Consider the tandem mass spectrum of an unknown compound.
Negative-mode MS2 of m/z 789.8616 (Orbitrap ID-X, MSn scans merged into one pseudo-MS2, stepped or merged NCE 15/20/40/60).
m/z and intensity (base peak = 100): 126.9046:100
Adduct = [M-H]-
Neutral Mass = 790.8698
Diagnostic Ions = 126.9046 = iodide
Formula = C18H24I3N3O8
Rdbe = 7
Groups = amide; alcohol; methoxy; benzene ring
Smiles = COCC(=O)Nc1c(I)c(C(=O)NCC(O)CO)c(I)c(C(=O)N(C)CC(O)CO)c1I
Name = iopromide
